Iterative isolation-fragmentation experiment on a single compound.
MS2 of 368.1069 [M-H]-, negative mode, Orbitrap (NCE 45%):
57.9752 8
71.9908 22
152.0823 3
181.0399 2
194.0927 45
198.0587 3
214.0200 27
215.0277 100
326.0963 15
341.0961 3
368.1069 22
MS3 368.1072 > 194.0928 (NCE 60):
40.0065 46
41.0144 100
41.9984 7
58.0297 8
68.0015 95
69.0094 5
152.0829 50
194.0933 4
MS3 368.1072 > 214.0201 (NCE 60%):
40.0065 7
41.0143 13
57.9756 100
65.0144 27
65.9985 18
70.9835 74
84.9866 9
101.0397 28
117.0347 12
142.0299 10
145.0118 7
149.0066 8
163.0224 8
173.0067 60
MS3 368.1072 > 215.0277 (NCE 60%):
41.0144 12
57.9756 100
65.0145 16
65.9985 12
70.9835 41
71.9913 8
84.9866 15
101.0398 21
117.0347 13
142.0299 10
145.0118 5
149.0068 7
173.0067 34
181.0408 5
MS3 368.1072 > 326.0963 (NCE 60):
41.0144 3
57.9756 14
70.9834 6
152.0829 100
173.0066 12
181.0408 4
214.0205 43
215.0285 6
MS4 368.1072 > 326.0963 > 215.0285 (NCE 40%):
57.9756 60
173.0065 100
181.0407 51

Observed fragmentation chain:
C19H18N3O3S- -(C8H12NO2)-> C11H6N2OS-
C19H18N3O3S- -(C8H11NO2)-> C11H7N2OS-
C19H18N3O3S- -(C2H2O)-> C17H16N3O2S- -(C6H9NO)-> C11H7N2OS-
Q: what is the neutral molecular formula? C19H19N3O3S. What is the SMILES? CC(=O)N1CCC(C(=O)Nc2nc(-c3cc4ccccc4o3)cs2)CC1.
